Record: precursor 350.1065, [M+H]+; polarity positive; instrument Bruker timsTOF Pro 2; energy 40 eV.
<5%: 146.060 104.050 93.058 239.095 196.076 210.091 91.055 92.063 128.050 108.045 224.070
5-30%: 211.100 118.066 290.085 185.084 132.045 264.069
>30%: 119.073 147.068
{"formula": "C17H19NO5S", "smiles": "COC(C)C(=O)Nc1ccc(Oc2ccc(S(C)(=O)=O)cc2)cc1", "name": "N-[4-(4-methanesulfonylphenoxy)phenyl]-2-methoxypropanamide"}
